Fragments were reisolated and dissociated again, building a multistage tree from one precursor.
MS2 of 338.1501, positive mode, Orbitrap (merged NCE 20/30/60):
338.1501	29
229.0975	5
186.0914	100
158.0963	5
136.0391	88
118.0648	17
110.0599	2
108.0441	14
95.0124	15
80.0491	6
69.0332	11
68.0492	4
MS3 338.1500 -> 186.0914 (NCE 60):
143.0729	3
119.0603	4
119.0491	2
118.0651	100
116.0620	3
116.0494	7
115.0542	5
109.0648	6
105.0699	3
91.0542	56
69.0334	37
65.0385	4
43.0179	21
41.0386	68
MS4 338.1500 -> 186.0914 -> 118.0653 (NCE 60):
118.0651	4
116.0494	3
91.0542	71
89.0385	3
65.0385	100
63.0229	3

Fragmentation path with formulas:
C19H20N3O3+ -(C7H8N2O2)-> C12H12NO+ -(C4H4O)-> C8H8N+
{"adduct": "[M+H]+", "formula": "C19H19N3O3", "smiles": "Cc1ccc(-c2nc(CCNC(=O)c3ccc(=O)n(C)c3)co2)cc1"}
